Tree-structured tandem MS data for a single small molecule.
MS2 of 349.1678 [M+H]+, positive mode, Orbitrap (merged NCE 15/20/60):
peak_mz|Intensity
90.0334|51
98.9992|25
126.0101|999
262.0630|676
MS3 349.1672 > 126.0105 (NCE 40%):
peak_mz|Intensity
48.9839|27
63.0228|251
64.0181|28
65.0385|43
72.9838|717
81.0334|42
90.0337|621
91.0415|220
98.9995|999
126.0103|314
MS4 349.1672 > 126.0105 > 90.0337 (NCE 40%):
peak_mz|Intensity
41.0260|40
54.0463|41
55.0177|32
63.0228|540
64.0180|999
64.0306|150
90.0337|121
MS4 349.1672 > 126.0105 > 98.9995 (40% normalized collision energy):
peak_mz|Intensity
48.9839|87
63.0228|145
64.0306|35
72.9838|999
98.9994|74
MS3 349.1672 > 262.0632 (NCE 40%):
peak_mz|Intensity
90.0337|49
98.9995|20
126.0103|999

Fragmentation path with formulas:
C19H26ClN2O2+ -(C13H21NO2)-> C6H5ClN+ -(ClH)-> C6H4N+
C19H26ClN2O2+ -(C13H21NO2)-> C6H5ClN+ -(CHN)-> C5H4Cl+
C19H26ClN2O2+ -(C5H13N)-> C14H13ClNO2+
What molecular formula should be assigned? C19H25ClN2O2
Assigned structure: CCCCCNCc1ccc(OCc2ccc(Cl)nc2)c(OC)c1
